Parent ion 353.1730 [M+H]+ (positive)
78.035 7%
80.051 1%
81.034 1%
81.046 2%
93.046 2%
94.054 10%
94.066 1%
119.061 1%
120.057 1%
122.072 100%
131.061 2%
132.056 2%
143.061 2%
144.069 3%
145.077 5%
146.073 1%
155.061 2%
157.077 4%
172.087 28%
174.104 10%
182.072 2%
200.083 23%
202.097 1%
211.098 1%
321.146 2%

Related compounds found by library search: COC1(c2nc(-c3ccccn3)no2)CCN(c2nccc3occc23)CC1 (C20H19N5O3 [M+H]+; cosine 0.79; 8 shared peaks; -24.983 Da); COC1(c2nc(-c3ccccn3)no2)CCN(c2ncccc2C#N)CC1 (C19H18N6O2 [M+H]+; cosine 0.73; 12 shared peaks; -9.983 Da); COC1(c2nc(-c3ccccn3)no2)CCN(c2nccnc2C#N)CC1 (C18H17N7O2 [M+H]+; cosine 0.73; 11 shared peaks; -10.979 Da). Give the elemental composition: C18H20N6O2. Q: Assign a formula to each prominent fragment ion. 200.083 C11H10N3O+; 172.087 C10H10N3+; 122.072 C6H8N3+. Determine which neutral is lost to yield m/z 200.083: C7H11N3O. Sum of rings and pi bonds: 12. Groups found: methoxy, tertiary amine, pyridine, piperidine, pyrimidine. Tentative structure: COC1(c2nc(-c3ccccn3)no2)CCN(Cc2ncccn2)CC1. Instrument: Bruker timsTOF Pro 2. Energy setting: 40 eV. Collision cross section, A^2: 187.9.
